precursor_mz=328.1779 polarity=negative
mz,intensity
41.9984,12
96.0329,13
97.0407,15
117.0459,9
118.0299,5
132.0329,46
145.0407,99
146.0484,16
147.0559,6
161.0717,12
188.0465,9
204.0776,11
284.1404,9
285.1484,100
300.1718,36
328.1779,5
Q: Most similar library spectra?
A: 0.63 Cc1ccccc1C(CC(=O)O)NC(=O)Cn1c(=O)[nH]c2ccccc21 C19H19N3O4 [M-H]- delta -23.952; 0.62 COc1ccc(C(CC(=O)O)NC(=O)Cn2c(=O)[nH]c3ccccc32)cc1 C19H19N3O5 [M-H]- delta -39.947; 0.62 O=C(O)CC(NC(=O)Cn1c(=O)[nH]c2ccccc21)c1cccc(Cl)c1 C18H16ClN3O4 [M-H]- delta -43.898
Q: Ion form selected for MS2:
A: [M-H]-
Q: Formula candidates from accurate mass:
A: C17H23N5O2 (0.0 ppm), C13H28FNO7 (+0.6 ppm), C16H27NO6 (+4.1 ppm); 13 CHNOPSFCl formulas within 5 ppm
Q: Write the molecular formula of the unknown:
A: C17H23N5O2
Q: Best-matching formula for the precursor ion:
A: C17H22N5O2-
Q: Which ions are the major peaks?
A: 188.0465 C9H6N3O2-; 41.9984 CNO-
Q: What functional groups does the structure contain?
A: amide, methoxy, pyridine
Q: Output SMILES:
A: COc1ccc(-c2cn(CC(=O)NC3CCCCCC3)nn2)cn1
Q: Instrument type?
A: Orbitrap ID-X, MSn scans merged into one pseudo-MS2
Q: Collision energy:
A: stepped or merged NCE 15/20/30/40/60
